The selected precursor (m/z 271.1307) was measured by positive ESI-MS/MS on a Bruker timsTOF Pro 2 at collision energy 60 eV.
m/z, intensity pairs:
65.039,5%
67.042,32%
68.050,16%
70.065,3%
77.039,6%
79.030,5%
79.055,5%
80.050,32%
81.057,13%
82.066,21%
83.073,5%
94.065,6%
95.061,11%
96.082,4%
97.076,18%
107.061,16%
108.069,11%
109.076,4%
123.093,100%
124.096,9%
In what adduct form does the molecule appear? [M+H]+. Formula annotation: C13H14N6O. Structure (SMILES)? Cc1n[nH]c(C)c1C(C)c1nc(-c2cnccn2)no1.
